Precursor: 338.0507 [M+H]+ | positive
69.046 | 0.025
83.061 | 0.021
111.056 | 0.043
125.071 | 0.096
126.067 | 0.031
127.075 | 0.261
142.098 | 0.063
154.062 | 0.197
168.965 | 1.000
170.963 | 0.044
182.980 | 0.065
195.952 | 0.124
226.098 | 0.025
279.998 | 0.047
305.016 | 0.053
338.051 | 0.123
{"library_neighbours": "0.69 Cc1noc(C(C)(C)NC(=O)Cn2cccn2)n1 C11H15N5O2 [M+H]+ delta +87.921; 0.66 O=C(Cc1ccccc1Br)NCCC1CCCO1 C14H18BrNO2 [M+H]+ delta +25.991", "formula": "C14H16BrN3O2", "rdbe": "8", "smiles": "COc1c(NC(=O)Cc2ccc(Br)cc2)c(C)nn1C", "instrument": "Bruker timsTOF Pro 2", "collision_energy": "40 eV", "ccs": "172.2"}
